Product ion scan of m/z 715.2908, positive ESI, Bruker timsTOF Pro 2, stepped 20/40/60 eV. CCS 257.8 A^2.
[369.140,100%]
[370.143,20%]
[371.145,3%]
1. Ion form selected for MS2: [2M+Na]+
2. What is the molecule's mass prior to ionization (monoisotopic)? 346.1504
3. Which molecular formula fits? C16H21F3N2O3
4. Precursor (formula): C32H42F6N4NaO6+
